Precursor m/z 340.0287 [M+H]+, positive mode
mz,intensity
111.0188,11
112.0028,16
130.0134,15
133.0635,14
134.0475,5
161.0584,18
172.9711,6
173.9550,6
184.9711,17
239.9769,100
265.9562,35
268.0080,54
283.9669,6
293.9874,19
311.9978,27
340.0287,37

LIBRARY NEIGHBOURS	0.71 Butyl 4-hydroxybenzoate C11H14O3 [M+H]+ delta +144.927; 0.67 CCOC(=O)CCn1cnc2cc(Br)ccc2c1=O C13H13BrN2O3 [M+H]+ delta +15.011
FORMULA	C13H14BrN3O3
SMILES	CCOc1nc(C(=O)N(CC)c2ccc(Br)cn2)co1
INSTRUMENT	Orbitrap ID-X
COLLISION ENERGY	stepped or merged NCE 20/30/60
